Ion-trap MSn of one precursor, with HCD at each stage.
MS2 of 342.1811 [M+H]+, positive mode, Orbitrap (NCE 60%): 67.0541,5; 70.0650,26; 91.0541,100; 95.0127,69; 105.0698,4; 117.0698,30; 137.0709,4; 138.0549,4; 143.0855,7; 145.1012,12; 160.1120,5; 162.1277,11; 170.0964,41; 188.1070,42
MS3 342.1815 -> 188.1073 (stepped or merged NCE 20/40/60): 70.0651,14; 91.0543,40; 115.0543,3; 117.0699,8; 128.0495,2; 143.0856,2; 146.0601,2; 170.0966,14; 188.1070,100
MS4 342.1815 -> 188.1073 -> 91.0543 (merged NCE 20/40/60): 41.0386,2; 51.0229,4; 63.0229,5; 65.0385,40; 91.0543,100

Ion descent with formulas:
C19H24N3O3+ -(C7H10N2O2)-> C12H14NO+ -(C5H7NO)-> C7H7+
Q: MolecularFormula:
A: C19H23N3O3
Q: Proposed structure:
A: O=C(NCCNC(=O)N1CCCC1Cc1ccccc1)c1ccco1
Q: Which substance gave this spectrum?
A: 2-benzyl-N-{2-[(furan-2-yl)formamido]ethyl}pyrrolidine-1-carboxamide
